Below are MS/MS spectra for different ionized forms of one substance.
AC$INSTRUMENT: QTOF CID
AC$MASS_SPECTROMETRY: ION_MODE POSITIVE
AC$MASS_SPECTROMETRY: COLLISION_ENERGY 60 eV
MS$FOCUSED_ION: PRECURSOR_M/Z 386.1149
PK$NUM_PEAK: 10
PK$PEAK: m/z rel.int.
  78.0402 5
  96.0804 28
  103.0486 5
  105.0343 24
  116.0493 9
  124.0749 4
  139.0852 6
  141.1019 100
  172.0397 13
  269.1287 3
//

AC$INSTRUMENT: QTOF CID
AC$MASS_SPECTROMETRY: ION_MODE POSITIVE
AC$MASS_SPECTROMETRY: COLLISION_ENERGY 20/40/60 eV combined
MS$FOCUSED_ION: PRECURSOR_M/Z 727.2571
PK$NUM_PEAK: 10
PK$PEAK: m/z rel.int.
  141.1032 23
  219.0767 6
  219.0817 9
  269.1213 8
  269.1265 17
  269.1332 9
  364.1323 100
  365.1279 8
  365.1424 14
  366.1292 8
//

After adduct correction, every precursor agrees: 363.1257 from 386.1149 as [M+Na]+; 363.1249 from 727.2571 as [2M+H]+.
FORMULA	C17H21N3O4S
FRAGMENTS	from the [2M+H]+ precursor, 364.1323 C17H22N3O4S+, 141.1032 C7H13N2O+
SMILES	C(=O)(c1cc(-c2ccccc2)on1)N1CCCCC1CNS(C)(=O)=O
